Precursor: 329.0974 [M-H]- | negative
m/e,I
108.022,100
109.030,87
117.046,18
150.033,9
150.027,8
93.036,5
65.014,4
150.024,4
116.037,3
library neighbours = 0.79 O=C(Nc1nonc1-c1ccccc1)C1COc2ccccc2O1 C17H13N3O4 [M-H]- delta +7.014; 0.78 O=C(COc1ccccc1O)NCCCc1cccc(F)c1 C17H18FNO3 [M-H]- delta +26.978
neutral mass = 330.1038
candidate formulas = C13H21ClF2O5 (+0.4 ppm), C17H18N2O3S (+2.6 ppm), C14H16F2N2O5 (+5.9 ppm), C19H16F2O3 (-6.3 ppm), C16H17F3O4 (-9.7 ppm); 75 CHNOPSFCl formulas within 10 ppm
formula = C17H18N2O3S
smiles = CCOc1ccccc1OCC(=O)Nc1sc(C)c(C)c1C#N
instrument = Bruker timsTOF Pro 2
collision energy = 60 eV
ccs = 180.5
